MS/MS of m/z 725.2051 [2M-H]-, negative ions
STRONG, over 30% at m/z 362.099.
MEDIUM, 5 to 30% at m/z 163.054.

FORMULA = C14H19F2N3O4S
RDBE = 6
GROUPS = sulfonamide; urea; benzene ring; pyrrolidine
SMILES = CNS(=O)(=O)C1CCN(C(=O)NCc2ccc(OC(F)F)cc2)C1
INSTRUMENT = Bruker timsTOF Pro 2
COLLISION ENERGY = 20 eV
CCS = 234.0
